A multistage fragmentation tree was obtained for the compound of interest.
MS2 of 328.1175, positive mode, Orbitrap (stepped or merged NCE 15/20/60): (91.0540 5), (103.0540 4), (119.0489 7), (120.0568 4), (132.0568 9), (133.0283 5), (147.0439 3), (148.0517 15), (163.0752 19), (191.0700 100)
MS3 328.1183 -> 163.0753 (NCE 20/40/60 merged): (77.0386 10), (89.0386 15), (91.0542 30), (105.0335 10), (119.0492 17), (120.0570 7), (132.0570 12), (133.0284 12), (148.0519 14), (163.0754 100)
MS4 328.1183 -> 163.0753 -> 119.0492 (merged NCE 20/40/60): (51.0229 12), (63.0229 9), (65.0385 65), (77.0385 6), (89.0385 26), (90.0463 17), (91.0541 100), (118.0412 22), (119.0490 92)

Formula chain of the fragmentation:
C18H18NO5+ -(C8H7NO3)-> C10H11O2+ -(C2H4O)-> C8H7O+
{"adduct": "[M+H]+", "formula": "C18H17NO5", "smiles": "COc1ccc(C=CC(=O)Nc2ccccc2C(=O)O)cc1OC", "name": "tranilast"}
